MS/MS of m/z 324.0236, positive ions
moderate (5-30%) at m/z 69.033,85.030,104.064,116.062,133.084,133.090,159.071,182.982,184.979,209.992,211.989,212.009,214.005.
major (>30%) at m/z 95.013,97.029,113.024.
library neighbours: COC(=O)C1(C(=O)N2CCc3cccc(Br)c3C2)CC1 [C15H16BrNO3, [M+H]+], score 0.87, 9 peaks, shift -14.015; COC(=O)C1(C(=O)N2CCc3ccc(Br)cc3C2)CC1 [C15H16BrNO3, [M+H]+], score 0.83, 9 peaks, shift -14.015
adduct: [M+H]+
formula: C14H14BrNO3
rdbe: 8
smiles: O=C(O)C1(C(=O)N2CCc3c(Br)cccc3C2)CC1
name: 1-(5-bromo-1,2,3,4-tetrahydroisoquinoline-2-carbonyl)cyclopropane-1-carboxylic acid
instrument: Bruker timsTOF Pro 2
collision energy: 40 eV
ccs: 163.7
